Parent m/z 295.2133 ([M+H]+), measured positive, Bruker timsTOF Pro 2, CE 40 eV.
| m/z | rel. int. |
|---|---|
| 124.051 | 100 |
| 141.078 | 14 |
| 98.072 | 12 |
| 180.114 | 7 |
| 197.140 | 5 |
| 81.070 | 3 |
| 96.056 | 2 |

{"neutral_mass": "294.2056", "candidate_formulas": "C15H26N4O2 (+1.5 ppm), C8H23FN10O (+6.8 ppm), C13H25F3N4 (+9.8 ppm); 10 CHNOPSFCl formulas within 10 ppm", "formula": "C15H26N4O2", "fragments": "141.078 C5H9N4O+, 124.051 C5H6N3O+, 98.072 C4H8N3+", "smiles": "N(C(=O)Nc1cc(C)n(C(C)CC)n1)C1(C)CCOCC1"}
